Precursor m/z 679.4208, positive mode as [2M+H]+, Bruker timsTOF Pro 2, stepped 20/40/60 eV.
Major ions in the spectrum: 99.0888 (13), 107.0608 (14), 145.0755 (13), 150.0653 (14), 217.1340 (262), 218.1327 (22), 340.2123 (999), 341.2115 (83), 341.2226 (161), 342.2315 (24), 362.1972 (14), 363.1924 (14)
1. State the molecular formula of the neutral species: C19H25N5O
2. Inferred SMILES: CCN1CCN(c2ccc(C(=O)N3CCc4[nH]ncc4C3)cc2)CC1
